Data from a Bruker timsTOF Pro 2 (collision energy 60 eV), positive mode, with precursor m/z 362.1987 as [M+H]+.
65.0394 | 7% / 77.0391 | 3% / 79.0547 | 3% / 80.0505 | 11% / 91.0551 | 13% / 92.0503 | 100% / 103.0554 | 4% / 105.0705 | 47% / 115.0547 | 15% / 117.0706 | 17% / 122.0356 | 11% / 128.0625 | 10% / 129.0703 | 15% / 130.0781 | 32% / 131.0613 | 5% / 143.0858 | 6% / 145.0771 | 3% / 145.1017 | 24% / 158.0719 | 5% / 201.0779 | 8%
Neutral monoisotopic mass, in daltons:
361.1903
What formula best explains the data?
C21H23N5O
Give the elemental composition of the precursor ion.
C21H24N5O+
Identify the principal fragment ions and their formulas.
145.1017 C11H13+, 130.0781 C10H10+, 117.0706 C9H9+, 105.0705 C8H9+, 92.0503 C6H6N+
Top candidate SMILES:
Cc1cccc(C2CCN(C(=O)Nc3ccn(Cc4ccncc4)n3)C2)c1
Identify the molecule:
3-(3-methylphenyl)-N-{1-[(pyridin-4-yl)methyl]-1H-pyrazol-3-yl}pyrrolidine-1-carboxamide
